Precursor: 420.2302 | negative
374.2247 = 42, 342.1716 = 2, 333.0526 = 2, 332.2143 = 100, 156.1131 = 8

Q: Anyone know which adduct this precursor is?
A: [M+HCOO]-
Q: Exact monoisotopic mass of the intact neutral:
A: 375.2322
Q: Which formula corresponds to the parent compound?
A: C21H30FN3O2
Q: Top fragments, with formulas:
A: 374.2247 C21H29FN3O2-, 332.2143 C19H27FN3O-, 156.1131 C7H14N3O-
Q: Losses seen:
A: CH2O2 (formic acid from the adduct) to 374.2247
Q: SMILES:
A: CC(=O)N1CCC(NC(=O)CN2CCCC(c3ccc(F)cc3)CC2)CC1
Q: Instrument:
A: Bruker timsTOF Pro 2
Q: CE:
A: 40 eV
Q: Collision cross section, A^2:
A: 203.8
